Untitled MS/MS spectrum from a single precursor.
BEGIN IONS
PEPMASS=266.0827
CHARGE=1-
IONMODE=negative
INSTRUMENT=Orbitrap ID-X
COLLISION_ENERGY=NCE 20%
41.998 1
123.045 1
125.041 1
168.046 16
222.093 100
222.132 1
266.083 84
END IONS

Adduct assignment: [M-H]-
Exact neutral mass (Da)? 267.0907
Detected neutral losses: CO2 (carbon dioxide) to 222.093
Which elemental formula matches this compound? C13H14FNO4
What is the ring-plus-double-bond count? 7
Which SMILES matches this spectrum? COc1cc(C(=O)N2CCC(C(=O)O)C2)ccc1F
